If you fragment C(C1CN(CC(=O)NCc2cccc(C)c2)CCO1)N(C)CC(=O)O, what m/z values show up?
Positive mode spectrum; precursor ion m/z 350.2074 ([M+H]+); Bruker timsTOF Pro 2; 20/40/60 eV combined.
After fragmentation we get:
350.209:100[C18H28N3O4+] 261.160:9[C15H21N2O2+] 201.124:5[C9H17N2O3+] 112.076:6[C6H10NO+] 105.070:35[C8H9+] 102.056:42[C4H8NO2+] 100.076:5[C5H10NO+] 74.061:13[C3H8NO+]
CCS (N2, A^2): 183.0
